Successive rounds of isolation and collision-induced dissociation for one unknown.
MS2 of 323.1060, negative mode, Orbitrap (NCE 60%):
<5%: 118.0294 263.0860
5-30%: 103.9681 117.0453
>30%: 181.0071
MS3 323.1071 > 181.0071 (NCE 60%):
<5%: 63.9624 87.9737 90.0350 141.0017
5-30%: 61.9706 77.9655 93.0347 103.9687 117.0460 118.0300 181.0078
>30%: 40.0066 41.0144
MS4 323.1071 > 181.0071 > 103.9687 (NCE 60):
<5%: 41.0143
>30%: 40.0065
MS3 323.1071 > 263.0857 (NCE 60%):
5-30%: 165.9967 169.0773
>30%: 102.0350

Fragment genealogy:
C15H19N2O4S- -(C8H14O2)-> C7H5N2O2S-
C15H19N2O4S- -(C2H4O2)-> C13H15N2O2S-
Adduct: [M-H]-
Formula: C15H20N2O4S
Smiles: CC(C)(C)CC(CC(=O)O)NS(=O)(=O)c1ccccc1C#N
